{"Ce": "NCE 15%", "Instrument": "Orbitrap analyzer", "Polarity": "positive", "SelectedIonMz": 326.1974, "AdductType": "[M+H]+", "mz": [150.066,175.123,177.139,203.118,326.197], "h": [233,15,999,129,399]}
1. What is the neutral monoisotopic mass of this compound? 325.1903
2. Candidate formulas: C18H23N5O (-0.4 ppm), C10H27N7O3S (+1.6 ppm), C15H29F2NO2S (+4.4 ppm); 10 CHNOPSFCl formulas within 5 ppm
3. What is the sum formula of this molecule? C18H23N5O
4. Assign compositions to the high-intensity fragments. 203.118 C12H15N2O+, 177.139 C11H17N2+, 150.066 C7H8N3O+
5. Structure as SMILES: Cc1nccc(CNC(=O)N2CCCCCC2c2ccncc2)n1
6. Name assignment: N-[(2-methylpyrimidin-4-yl)methyl]-2-(pyridin-4-yl)azepane-1-carboxamide
